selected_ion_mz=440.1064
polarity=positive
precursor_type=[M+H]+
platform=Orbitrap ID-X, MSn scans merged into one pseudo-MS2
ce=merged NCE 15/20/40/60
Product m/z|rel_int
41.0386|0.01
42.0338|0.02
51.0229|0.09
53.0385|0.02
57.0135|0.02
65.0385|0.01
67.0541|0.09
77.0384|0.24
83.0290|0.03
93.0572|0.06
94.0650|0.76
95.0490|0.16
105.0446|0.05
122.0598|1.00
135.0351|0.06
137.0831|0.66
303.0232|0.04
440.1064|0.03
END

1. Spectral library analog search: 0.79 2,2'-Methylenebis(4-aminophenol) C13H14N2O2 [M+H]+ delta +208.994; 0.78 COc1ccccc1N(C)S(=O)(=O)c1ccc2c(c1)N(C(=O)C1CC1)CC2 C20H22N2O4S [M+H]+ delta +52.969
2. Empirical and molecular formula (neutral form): C22H18FN3O4S
3. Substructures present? methoxy; aniline nitrogen; sulfonamide; benzene ring; aryl fluoride
4. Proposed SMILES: o1nc(-c2ccc(F)cc2)nc1-c1ccccc1S(=O)(=O)Nc1cc(C)ccc1OC
5. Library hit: 2-[3-(4-FLUOROPHENYL)-1,2,4-OXADIAZOL-5-YL]-N-(2-METHOXY-5-METHYLPHENYL)BENZENE-1-SULFONAMIDE
